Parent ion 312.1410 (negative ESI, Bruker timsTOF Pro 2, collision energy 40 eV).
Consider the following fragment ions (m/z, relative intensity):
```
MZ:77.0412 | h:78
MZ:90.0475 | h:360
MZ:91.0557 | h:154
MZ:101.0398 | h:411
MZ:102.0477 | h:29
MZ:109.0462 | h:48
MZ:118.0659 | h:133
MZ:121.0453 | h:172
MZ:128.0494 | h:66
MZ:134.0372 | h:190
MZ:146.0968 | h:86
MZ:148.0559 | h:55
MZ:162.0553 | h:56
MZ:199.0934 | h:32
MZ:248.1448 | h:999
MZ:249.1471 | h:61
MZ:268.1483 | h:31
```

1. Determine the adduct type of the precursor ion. [M-H]-
2. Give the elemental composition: C19H20FNO2
3. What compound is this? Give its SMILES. O=C(O)c1ccc(CN(CCc2ccc(F)cc2)C2CC2)cc1
